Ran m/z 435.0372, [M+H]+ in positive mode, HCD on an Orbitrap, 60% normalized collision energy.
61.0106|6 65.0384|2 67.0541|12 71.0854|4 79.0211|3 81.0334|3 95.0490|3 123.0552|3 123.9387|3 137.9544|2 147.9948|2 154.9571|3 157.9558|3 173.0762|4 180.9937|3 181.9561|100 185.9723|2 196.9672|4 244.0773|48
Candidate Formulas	C20H7FN4O7 (+0.1 ppm), C17H12Cl2N6O4 (+0.5 ppm), C23H14O5S2 (+3.8 ppm); 187 CHNOPSFCl formulas within 5 ppm
Formula	C17H12Cl2N6O4
Class	Organooxygen compounds / Ethers
Smiles	CC(C)c1cc(Oc2c(Cl)cc(-n3nc(C#N)c(=O)[nH]c3=O)cc2Cl)n[nH]c1=O
Name	Resmetirom
